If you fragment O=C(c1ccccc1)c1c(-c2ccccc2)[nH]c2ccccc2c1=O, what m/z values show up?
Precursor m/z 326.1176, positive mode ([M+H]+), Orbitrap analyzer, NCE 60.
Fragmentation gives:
**ABUNDANT** 220.0760 [C15H10NO+] / 248.0709 [C16H10NO2+]
**LESS ABUNDANT** 165.0700 / 204.0810 [C15H10N+]
**LOW ABUNDANCE** 105.0334 [C7H5O+] / 191.0730 [C14H9N+] / 192.0809 [C14H10N+]
